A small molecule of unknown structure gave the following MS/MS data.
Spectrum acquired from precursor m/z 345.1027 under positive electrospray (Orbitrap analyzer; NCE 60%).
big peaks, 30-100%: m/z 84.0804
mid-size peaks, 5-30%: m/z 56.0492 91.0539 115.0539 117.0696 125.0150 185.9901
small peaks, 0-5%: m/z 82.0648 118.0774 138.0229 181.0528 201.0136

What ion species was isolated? [M+H]+
Neutral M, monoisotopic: 344.0961
Can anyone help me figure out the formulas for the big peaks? 125.0150 C7H6Cl+; 117.0696 C9H9+; 115.0539 C9H7+; 84.0804 C5H10N+; 56.0492 C3H6N+
Which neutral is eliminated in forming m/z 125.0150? C8H16N2O3S
What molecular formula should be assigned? C15H21ClN2O3S
Structure, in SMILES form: CC(C)c1ccc(Cl)c(S(=O)(=O)NC2CCCCNC2=O)c1
Name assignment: 2-chloro-N-(2-oxoazepan-3-yl)-5-(propan-2-yl)benzene-1-sulfonamide
